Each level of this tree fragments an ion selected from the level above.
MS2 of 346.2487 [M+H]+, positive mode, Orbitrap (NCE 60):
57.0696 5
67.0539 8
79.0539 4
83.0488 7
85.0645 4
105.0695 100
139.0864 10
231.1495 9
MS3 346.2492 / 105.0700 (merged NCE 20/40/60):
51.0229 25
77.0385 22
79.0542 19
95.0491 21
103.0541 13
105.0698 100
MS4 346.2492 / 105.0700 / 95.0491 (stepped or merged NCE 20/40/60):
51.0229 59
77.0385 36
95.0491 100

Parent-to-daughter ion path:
C20H32N3O2+, minus C12H23N3O2 gives C8H9+
1. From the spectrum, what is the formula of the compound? C20H31N3O2
2. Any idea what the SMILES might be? CN(C(=O)NCC1CCN(CCc2ccccc2)C1)C1CCOCC1
